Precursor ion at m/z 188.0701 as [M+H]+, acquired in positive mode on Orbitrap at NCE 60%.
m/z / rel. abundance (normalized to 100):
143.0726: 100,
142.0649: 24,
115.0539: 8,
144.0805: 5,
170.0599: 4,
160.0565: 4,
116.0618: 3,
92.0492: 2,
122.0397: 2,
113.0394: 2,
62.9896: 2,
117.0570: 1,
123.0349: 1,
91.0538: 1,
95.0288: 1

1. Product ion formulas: 170.0599 C11H8NO+; 144.0805 C10H10N+; 143.0726 C10H9N+; 142.0649 C10H8N+
2. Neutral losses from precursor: H2O (water) to 170.0599, CO2 (carbon dioxide) to 144.0805, CH2O2 (formic acid (or H2O + CO)) to 142.0649
3. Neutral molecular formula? C11H9NO2
4. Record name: 2-(isoquinolin-6-yl)acetic acid
5. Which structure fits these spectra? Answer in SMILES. c1c(CC(=O)O)ccc2cnccc12
